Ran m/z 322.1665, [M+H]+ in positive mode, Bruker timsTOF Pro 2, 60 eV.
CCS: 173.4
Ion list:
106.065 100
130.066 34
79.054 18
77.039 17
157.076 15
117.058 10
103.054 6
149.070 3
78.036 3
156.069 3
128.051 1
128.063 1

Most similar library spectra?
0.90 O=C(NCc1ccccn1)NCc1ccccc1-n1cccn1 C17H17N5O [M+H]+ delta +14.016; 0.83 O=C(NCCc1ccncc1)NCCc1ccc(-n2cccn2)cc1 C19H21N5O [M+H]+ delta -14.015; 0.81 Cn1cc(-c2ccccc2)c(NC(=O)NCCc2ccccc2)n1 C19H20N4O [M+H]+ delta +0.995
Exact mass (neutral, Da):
321.1590
Which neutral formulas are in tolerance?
C10H21ClFN9 (-0.1 ppm), C18H19N5O (+0.8 ppm), C10H23F4N5S (-5.6 ppm); 27 CHNOPSFCl formulas within 10 ppm
Top-ranked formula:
C18H19N5O
Top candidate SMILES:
Cc1cccnc1CNC(=O)NCc1ccccc1-n1cccn1
Compound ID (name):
3-[(3-methylpyridin-2-yl)methyl]-1-{[2-(1H-pyrazol-1-yl)phenyl]methyl}urea
